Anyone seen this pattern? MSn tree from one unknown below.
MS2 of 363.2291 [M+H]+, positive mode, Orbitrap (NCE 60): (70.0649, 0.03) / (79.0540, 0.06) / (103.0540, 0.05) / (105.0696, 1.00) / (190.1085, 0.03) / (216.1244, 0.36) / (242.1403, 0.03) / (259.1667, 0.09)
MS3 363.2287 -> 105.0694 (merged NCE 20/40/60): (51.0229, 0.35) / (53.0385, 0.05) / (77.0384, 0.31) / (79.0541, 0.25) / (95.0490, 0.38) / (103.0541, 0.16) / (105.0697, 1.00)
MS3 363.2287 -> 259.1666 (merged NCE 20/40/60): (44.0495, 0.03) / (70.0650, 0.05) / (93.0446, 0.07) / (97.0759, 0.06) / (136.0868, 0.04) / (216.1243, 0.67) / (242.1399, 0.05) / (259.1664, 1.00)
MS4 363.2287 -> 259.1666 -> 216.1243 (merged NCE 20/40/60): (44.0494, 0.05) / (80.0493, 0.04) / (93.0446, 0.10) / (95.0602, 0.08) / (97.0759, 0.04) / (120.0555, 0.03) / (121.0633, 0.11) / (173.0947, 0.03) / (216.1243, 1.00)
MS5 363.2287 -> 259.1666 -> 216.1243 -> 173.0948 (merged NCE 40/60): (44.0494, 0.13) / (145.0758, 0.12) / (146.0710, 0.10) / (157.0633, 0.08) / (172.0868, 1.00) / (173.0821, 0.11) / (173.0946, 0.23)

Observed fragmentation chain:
C21H27N6+ -(C13H18N6)-> C8H9+
C21H27N6+ -(C8H8)-> C13H19N6+ -(C2H5N)-> C11H14N5+ -(CH3N2)-> C10H11N3+
1. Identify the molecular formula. C21H26N6
2. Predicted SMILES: N1(c2cc(-n3nc(C)cc3C)ncn2)CCN(C(C)c2ccccc2)CC1
3. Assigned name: 4-(3,5-dimethyl-1H-pyrazol-1-yl)-6-[4-(1-phenylethyl)piperazin-1-yl]pyrimidine
